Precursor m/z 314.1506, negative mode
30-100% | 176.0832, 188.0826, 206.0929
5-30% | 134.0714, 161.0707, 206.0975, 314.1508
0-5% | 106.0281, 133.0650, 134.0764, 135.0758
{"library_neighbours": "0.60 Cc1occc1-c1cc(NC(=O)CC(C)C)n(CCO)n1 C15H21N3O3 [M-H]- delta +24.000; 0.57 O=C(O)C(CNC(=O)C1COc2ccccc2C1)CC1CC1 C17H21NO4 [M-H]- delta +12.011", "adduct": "[M-H]-", "formula": "C17H21N3O3", "smiles": "Cc1cc(CNc2cc(-c3ccoc3C)nn2CCO)c(C)o1", "instrument": "Bruker timsTOF Pro 2", "collision_energy": "20/40/60 eV combined", "ccs": "184.1"}
